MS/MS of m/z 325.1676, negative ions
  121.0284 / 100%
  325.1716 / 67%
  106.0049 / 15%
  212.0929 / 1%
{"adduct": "[M-H]-", "neutral_mass": "326.1743", "formula": "C18H22N4O2", "fragments": "106.0049 C4N3O-", "groups": "tertiary amine; nitrile; benzene ring; morpholine", "smiles": "c1cc(C(CNc2oc(C)nc2C#N)N2CCOCC2)ccc1C", "instrument": "Bruker timsTOF Pro 2", "collision_energy": "20 eV", "ccs": "186.9"}
